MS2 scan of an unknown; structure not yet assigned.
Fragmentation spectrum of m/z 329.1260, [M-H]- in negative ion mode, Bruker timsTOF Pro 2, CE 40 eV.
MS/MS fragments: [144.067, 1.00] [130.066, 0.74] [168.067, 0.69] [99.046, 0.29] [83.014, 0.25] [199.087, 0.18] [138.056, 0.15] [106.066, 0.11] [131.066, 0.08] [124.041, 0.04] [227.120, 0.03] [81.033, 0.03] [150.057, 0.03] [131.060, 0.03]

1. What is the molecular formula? C16H18N4O4
2. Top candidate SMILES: Cc1cccc(-n2cc(C(=O)N3CCOCC3CC(=O)O)nn2)c1
